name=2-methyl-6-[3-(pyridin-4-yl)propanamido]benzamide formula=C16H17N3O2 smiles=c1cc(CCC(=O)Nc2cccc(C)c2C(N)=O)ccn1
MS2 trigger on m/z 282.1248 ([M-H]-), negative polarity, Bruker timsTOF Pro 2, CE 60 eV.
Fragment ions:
132.0582	3.6
131.0610	100.0
106.0661	41.6
103.0402	6.2
78.0331	5.5
Collision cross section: 191.4
